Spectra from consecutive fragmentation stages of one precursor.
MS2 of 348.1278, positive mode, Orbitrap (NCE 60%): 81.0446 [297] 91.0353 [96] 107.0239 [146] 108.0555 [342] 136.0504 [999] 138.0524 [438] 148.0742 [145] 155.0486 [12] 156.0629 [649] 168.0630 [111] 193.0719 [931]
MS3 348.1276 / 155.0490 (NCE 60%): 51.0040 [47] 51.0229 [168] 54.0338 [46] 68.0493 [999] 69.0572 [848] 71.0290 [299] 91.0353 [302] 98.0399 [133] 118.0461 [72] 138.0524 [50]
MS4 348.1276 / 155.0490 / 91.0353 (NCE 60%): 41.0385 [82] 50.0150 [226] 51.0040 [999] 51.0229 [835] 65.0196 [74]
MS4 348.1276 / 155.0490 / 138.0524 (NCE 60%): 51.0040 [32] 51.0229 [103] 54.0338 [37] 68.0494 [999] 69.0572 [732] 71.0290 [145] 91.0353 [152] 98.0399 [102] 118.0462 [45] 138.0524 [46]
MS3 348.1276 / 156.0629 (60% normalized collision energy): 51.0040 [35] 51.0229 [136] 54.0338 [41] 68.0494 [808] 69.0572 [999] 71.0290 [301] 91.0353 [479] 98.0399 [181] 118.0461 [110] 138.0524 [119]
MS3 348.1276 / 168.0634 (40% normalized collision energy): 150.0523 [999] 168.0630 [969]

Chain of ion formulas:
C13H17F3N5O3+, minus C8H8N4O2 gives C5H9F3NO+
C13H17F3N5O3+, minus C7H8N4O2 gives C6H9F3NO+
ADDUCT: [M+H]+
FORMULA: C13H16F3N5O3
SMILES: C1CN(Cc2nc3c([nH]2)c(=O)n(C)c(=O)n3C)CC1(O)C(F)(F)F
